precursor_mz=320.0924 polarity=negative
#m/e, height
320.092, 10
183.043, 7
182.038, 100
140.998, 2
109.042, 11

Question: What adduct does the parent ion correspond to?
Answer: [M-H]-
Question: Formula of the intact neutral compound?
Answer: C14H16ClN5O2
Question: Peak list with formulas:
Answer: 182.038 C9H9ClNO-, 109.042 C5H5N2O-
Question: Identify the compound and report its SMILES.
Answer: CC1CN(Cc2cn(CC(N)=O)nn2)c2cccc(Cl)c2O1
Question: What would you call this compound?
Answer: 2-{4-[(8-chloro-2-methyl-3,4-dihydro-2H-1,4-benzoxazin-4-yl)methyl]-1H-1,2,3-triazol-1-yl}acetamide
Question: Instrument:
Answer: Bruker timsTOF Pro 2
Question: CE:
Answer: 20 eV
Question: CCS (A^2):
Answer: 184.9
